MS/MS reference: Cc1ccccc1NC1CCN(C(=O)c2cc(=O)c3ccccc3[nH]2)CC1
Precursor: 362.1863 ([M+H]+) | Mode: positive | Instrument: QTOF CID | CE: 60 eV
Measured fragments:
mz | Height | annotation
:-: | :-: | :-:
89.0393 | 10 | C7H5+
116.0501 | 19 | C8H6N+
144.0450 | 100 | C9H6NO+
162.0556 | 6 | 
